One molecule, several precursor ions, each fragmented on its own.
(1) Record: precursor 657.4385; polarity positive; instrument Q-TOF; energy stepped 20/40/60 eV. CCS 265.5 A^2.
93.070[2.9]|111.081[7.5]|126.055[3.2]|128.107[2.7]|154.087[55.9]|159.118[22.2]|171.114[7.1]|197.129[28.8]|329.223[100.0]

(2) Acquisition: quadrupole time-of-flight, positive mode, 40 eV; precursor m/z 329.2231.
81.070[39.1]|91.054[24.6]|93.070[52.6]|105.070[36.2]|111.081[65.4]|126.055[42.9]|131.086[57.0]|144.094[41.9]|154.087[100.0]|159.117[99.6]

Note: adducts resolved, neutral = 328.2156 from 657.4385 as [2M+H]+, 328.2158 from 329.2231 as [M+H]+.
Question: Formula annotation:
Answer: C20H28N2O2
Question: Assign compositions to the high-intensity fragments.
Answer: from the [M+H]+ precursor, 159.117 C12H15+; 154.087 C8H12NO2+; 131.086 C10H11+; 111.081 C7H11O+; 93.070 C7H9+
Question: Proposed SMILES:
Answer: Cc1cccc(C2CC2C(C)NC(=O)N2CCC3(CCOC3)C2)c1
